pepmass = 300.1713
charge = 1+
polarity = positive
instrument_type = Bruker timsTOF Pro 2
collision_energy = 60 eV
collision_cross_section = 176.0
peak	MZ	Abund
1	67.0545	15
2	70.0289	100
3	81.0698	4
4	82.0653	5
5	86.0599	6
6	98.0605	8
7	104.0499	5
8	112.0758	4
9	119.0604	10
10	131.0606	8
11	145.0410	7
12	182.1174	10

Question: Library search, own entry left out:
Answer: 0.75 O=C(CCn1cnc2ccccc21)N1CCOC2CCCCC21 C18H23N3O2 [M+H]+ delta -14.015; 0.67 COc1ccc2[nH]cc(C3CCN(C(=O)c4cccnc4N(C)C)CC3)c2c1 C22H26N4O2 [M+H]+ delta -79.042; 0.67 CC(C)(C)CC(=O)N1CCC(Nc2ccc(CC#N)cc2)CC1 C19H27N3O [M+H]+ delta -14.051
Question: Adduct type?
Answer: [M+H]+
Question: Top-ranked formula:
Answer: C17H21N3O2
Question: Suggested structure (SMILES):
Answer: O=C(CCn1cnc2ccccc21)N1CCOC(C2CC2)C1
